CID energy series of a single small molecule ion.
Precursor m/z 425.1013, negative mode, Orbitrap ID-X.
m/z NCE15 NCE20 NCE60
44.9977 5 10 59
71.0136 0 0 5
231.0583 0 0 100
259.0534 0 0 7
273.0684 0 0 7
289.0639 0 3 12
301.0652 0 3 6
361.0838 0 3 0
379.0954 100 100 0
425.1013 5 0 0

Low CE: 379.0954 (C19H20ClO6-) most intense. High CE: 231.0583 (C14H12ClO-) most intense.
{"adduct": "[M+HCOO]-", "formula": "C19H21ClO6", "smiles": "OCC1OC(c2ccc(Cl)c(Cc3ccc(O)cc3)c2)C(O)C(O)C1O"}
